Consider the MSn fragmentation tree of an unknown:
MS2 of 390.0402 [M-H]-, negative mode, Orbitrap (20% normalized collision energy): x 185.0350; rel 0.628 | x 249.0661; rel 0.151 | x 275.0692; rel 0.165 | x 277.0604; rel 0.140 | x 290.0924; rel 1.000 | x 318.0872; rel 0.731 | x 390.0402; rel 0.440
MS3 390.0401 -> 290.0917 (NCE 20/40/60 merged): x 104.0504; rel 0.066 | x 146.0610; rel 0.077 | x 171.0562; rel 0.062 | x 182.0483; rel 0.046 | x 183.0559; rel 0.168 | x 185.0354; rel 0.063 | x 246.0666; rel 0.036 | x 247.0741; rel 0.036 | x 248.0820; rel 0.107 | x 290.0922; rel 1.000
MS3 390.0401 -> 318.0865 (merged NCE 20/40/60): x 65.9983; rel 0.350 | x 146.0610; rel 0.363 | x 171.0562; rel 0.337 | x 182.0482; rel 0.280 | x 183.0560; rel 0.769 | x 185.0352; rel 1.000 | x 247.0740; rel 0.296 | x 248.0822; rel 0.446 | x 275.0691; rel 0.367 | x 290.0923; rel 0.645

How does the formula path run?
C18H14Cl2N3O3- -(CH2Cl2O)-> C17H12N3O2-
C18H14Cl2N3O3- -(Cl2H2)-> C18H12N3O3-
1. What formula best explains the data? C18H15Cl2N3O3
2. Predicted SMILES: Cc1noc(C)c1-c1cc(Cl)c(Nc2ccccc2C(=O)NO)c(Cl)c1
